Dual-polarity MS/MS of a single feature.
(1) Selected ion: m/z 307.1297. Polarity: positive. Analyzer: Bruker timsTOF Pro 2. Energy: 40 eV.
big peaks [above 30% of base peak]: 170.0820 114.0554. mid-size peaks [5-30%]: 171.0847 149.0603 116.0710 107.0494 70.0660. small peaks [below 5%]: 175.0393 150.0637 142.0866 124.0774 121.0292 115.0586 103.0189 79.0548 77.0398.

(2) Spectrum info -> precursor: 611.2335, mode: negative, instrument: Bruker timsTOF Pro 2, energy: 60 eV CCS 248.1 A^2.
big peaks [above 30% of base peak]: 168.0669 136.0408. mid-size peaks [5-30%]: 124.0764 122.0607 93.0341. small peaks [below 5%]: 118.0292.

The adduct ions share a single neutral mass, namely 306.1224 from 307.1297 as [M+H]+, 306.1204 from 611.2335 as [2M-H]-.
Formula: C15H18N2O5
Fragments: from the [M+H]+ precursor, 170.0820 C8H12NO3+, 149.0603 C9H9O2+, 116.0710 C5H10NO2+, 114.0554 C5H8NO2+, 70.0660 C4H8N+
Smiles: C1CC(C(=O)O)N(C(=O)CCOc2ccc(C(N)=O)cc2)C1
